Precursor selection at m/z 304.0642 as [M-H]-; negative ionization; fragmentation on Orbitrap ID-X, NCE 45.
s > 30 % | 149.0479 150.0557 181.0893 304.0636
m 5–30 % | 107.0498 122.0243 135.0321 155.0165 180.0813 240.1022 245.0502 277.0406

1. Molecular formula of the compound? C15H15NO4S
2. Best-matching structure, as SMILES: O=S(=O)(Nc1cccc(C(=O)OC)c1)c1ccc(C)cc1
3. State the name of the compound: MSAB
